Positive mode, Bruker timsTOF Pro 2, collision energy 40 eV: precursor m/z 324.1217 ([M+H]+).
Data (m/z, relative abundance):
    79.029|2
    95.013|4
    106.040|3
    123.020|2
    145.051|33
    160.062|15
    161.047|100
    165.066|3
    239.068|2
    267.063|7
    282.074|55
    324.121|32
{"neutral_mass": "323.1131", "precursor_ion": "C15H14N7O2+", "fragments": "282.074 C12H8N7O2+; 161.047 C7H5N4O+; 160.062 C7H6N5+; 145.051 C7H5N4+", "neutral_losses": "C3H6 (propene) to 282.074", "formula": "C15H13N7O2", "name": "6-(3-{imidazo[1,2-a]pyrazin-3-yl}-1,2,4-oxadiazol-5-yl)-2-propyl-2,3-dihydropyridazin-3-one", "smiles": "CCCn1nc(-c2nc(-c3cnc4cnccn34)no2)ccc1=O"}
